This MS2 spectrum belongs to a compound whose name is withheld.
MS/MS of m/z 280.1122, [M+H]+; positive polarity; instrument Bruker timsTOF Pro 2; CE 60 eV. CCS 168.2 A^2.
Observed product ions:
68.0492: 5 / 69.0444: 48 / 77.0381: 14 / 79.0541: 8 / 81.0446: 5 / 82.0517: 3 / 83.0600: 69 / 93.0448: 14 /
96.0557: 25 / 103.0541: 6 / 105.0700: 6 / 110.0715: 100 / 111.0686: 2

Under [M+H]+, neutral M equals 280.1122 - 1.0073 = 279.1049 Da.
Against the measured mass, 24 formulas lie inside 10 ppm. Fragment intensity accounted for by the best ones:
C11H11F2N7 +1.9 ppm, 100%
C8H12F3N7O -2.2 ppm, 100%
C13H17N3O2S +2.8 ppm, 100%
Spectrum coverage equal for C13H17N3O2S and C11H11F2N7. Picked C13H17N3O2S, +2.8 ppm, RDBE 7.
Fragment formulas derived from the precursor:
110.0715 C5H8N3+, loss of C8H10O2S
105.0700 C8H9+, loss of C5H9N3O2S
96.0557 C4H6N3+, loss of C9H12O2S
93.0448 C5H5N2+, loss of C8H13NO2S
83.0600 C4H7N2+, loss of C9H11NO2S
77.0381 C6H5+, loss of C7H13N3O2S; phenyl
69.0444 C3H5N2+, loss of C10H13NO2S
Substructure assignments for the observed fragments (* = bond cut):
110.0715 *N(C)c1cnn(C)c1
105.0700 *c1ccc(C)c(C)c1
83.0600 *c1cnn(C)c1
69.0444 *c1cnn(*)c1
The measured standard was N,3,4-trimethyl-N-(1-methyl-1H-pyrazol-4-yl)benzene-1-sulfonamide (C13H17N3O2S), SMILES Cc1ccc(S(=O)(=O)N(C)c2cnn(C)c2)cc1C.
